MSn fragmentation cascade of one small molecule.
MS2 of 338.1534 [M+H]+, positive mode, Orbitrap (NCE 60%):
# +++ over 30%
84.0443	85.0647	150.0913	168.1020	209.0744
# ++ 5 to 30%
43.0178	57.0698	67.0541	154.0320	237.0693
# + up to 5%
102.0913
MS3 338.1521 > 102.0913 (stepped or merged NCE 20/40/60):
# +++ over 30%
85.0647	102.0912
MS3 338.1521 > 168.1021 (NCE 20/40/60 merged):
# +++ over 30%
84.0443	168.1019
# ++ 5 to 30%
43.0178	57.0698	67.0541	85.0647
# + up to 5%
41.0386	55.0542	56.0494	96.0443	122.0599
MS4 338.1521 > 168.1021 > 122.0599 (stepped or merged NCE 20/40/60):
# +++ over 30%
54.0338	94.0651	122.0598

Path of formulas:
C16H24N3O3S+ -(C11H12N2O2S)-> C5H12NO+
C16H24N3O3S+ -(C7H10N2OS)-> C9H14NO2+ -(C2H6O)-> C7H8NO+
Which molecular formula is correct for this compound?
C16H23N3O3S
Which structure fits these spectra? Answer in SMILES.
CC(C)c1cc(=O)n2c(n1)SCC2CC(=O)NCC1CCCO1
